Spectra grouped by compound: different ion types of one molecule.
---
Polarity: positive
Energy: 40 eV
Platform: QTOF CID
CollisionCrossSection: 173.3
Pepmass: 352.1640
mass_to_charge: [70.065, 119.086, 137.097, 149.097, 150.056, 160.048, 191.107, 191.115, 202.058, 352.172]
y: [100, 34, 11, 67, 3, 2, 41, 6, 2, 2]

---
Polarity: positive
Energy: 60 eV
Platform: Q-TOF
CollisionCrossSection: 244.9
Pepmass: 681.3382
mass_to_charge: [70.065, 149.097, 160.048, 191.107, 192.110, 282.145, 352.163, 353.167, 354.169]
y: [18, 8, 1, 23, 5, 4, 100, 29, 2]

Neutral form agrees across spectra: 329.1748 from 352.1640 as [M+Na]+, 329.1745 from 681.3382 as [2M+Na]+.
1. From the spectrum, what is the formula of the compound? C18H23N3O3
2. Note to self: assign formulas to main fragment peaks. from the [M+Na]+ precursor, 191.107 C12H15O2+, 149.097 C10H13O+, 137.097 C9H13O+, 119.086 C9H11+, 70.065 C4H8N+
3. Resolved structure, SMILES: c1(C)cc(C)c(C)c(OCCC(=O)N2CCCC2c2ncon2)c1
4. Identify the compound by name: 1-[2-(1,2,4-oxadiazol-3-yl)pyrrolidin-1-yl]-3-(2,3,5-trimethylphenoxy)propan-1-one
